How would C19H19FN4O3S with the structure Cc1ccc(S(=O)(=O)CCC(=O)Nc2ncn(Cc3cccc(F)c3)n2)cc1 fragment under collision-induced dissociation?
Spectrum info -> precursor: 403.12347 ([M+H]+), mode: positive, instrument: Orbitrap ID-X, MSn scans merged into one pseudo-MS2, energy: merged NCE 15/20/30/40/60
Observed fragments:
strong (>30%): 109.04469 [C7H6F+] 139.02113 [C7H7OS+] 193.08850 [C9H10FN4+]
medium (5-30%): 55.01780 [C3H3O+] 57.01349 65.03857 67.05408 83.02911 91.05417 [C7H7+] 95.04896 111.02612 [C6H7S+] 211.04256 [C10H11O3S+] 247.09917 [C12H12FN4O+] 403.12369 [C19H20FN4O3S+]
weak (<5%): 59.02915 63.02291
